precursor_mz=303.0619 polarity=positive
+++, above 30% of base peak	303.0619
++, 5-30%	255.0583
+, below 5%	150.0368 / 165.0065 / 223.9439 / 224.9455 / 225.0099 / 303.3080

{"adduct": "[M+H]+", "formula": "C15H14N2OS2", "instrument": "Orbitrap ID-X", "collision_energy": "20% (normalized)"}
